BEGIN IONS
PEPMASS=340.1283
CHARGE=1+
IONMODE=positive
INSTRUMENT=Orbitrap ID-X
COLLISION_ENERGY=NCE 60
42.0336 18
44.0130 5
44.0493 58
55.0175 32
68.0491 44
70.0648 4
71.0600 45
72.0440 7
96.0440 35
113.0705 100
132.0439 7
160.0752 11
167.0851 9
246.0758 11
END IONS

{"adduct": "[M+H]+", "fragments": "160.0752 C10H10NO+; 113.0705 C5H9N2O+; 96.0440 C5H6NO+; 71.0600 C3H7N2+; 68.0491 C4H6N+", "formula": "C18H17N3O4", "rdbe": "12", "smiles": "Cc1noc(NC(=O)c2c(O)c3cccc4c3n(c2=O)CCC4)c1C"}
